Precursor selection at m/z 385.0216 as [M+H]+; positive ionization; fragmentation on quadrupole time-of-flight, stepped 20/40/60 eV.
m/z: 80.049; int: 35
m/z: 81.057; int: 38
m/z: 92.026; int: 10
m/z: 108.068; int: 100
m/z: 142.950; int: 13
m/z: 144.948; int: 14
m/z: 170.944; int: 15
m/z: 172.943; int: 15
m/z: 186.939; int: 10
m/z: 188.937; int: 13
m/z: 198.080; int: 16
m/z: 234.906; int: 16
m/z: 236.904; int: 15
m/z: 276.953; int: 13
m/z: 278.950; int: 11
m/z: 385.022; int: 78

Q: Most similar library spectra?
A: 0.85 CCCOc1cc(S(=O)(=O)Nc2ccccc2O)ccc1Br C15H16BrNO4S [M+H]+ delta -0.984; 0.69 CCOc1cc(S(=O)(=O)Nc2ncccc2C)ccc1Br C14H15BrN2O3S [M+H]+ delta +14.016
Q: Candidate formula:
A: C15H17BrN2O3S
Q: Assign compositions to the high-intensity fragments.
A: 234.906 C6H4BrO3S+; 108.068 C6H8N2+; 80.049 C5H6N+
Q: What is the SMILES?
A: CCCOc1cc(S(=O)(=O)Nc2cccc(C)n2)ccc1Br
Q: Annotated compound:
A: 4-bromo-N-(6-methylpyridin-2-yl)-3-propoxybenzene-1-sulfonamide
